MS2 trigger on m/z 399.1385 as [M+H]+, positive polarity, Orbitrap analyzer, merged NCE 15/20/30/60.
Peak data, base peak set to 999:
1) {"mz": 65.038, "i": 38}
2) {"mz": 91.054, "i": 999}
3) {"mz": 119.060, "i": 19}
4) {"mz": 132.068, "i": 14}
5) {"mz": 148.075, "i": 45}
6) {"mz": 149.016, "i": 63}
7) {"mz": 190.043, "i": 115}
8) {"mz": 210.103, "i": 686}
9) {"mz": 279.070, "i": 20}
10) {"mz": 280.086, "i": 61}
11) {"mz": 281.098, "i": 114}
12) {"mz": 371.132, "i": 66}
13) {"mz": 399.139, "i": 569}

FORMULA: C22H18N6S
NAME: 1-{[5-(benzylsulfanyl)-4-phenyl-4H-1,2,4-triazol-3-yl]methyl}-1H-benzotriazole
SMILES: c1ccc(CSc2nnc(Cn3nnc4ccccc43)n2-c2ccccc2)cc1
